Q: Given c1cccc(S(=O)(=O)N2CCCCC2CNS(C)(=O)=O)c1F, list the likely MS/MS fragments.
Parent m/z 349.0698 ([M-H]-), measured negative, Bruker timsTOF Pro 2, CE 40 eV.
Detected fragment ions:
92.050/20%
95.030/100%
141.003/5%
153.998/3%
158.993/66%
174.005/5%
180.010/3%
191.090/25%
222.062/24%
251.085/3%
